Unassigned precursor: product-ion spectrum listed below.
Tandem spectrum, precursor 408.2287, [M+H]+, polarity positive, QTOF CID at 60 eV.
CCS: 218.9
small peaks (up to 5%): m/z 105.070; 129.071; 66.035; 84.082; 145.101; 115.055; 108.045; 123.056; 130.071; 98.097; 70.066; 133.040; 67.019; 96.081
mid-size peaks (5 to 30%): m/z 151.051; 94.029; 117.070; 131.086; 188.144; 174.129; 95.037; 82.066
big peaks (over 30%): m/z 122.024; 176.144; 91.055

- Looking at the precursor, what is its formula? C24H30N3O3+
- Interpret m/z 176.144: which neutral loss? C12H12N2O3
- Key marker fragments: 91.055 = benzyl/tropylium
- What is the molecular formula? C24H29N3O3
- Molecular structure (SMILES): O=C(NCC(=O)N1CCC(Cc2ccccc2)CC1)c1ccnc(OC2CCC2)c1
- Proper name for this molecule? N-[2-(4-benzylpiperidin-1-yl)-2-oxoethyl]-2-cyclobutoxypyridine-4-carboxamide
